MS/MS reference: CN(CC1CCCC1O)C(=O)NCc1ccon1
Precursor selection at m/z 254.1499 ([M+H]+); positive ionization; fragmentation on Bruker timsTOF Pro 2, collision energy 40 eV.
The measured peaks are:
- dominant (> 30 %): 79.0543, 81.0699, 88.0393, 112.1123
- intermediate (5–30 %): 77.0385, 82.0288, 99.0560, 125.0343
CCS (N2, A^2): 155.1
